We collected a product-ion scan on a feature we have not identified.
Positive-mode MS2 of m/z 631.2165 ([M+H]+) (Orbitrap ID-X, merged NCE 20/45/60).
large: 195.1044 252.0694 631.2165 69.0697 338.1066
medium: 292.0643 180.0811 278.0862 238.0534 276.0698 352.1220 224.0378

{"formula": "C31H38N2O8S2", "smiles": "C(=CC1=[N+](CCCCCC(=O)O)c2ccc(S(=O)(=O)O)cc2C1(C)C)C=C1N(CC)c2ccc(S(=O)(=O)[O-])cc2C1(C)C"}
